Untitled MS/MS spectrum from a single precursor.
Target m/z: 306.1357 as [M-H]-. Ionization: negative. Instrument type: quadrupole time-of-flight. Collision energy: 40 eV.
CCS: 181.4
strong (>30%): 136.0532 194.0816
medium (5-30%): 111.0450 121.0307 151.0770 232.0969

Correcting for [M-H]-, the parent compound comes out at 306.1357 + 1.0073 = 307.1430 Da.
Got 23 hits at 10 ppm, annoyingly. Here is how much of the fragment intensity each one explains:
C16H21NO5 +3.3 ppm, 100%
C14H23F2NO2S +4.0 ppm, 100%
C14H18FN5O2 -4.8 ppm, 100%
C10H22N5O4P +6.6 ppm, 100%
C9H18FN7O4 +8.3 ppm, 100%
Coverage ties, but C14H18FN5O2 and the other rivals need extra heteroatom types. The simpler C16H21NO5 is right (+3.3 ppm; RDBE 7).
My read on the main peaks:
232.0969 C13H14NO3-, loss of C3H6O2
194.0816 C10H12NO3-, loss of C6H8O2
151.0770 C9H11O2-, loss of C7H9NO3
136.0532 C8H8O2-, loss of C8H12NO3
121.0307 C7H5O2-, loss of C9H15NO3
Parts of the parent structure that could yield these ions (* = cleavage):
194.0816 *NC(=O)c1cc(OC)c(C)c(OC)c1
151.0770 *c1cc(OC)c(C)c(OC)c1
Everything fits COc1cc(C(=O)NC(CC(=O)O)C2CC2)cc(OC)c1C, a C16H21NO5 molecule.
Note: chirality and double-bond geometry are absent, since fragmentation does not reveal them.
